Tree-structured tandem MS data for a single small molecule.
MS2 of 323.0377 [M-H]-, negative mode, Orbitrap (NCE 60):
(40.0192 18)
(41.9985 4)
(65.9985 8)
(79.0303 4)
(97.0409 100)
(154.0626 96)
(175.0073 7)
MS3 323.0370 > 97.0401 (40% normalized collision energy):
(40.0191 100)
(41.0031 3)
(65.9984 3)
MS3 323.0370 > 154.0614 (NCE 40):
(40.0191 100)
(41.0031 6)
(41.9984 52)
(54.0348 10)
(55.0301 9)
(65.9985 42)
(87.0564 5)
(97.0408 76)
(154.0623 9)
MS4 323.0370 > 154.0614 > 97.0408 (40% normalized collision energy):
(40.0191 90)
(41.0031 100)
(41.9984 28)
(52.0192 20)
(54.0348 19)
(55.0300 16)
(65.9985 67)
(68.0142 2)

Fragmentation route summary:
C13H12ClN4O2S- -(C9H7ClN2OS)-> C4H5N2O-
C13H12ClN4O2S- -(C7H4ClNS)-> C6H8N3O2- -(C2H3NO)-> C4H5N2O-
Formula	C13H13ClN4O2S
Smiles	Cn1c(NC(=S)Nc2ccc(Cl)cc2)cc(=O)n(C)c1=O
